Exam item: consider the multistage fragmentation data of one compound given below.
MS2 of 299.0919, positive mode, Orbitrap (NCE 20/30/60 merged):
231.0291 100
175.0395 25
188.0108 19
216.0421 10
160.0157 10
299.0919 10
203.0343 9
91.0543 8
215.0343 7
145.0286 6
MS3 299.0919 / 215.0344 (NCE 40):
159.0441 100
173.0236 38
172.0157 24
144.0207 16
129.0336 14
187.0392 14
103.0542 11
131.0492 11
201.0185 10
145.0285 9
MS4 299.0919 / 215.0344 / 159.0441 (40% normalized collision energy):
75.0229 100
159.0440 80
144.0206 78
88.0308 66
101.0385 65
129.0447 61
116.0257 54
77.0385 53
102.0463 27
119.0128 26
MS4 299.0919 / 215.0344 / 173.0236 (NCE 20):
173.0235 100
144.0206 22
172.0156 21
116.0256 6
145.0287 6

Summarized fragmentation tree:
C17H15O5+, minus C5H8O gives C12H7O4+, minus C2O2 gives C10H7O2+
C17H15O5+, minus C5H8O gives C12H7O4+, minus C2H2O gives C10H5O3+
adduct	[M+H-H2O]+
formula	C17H16O6
smiles	COc1c2occc2c(OCC(O)C(=C)C)c2ccc(=O)oc12
name	Apaensin
